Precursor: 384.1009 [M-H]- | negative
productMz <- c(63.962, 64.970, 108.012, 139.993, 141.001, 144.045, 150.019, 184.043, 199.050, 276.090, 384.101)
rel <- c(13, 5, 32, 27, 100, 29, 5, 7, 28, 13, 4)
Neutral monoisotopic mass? 385.1096. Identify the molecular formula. C19H19N3O4S. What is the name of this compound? 4-(dimethylsulfamoyl)-N-{[2-(furan-2-yl)pyridin-4-yl]methyl}benzamide. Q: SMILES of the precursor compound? C(NC(=O)c1ccc(S(=O)(=O)N(C)C)cc1)c1ccnc(-c2ccco2)c1. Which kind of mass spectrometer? Orbitrap ID-X. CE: 45% (normalized).
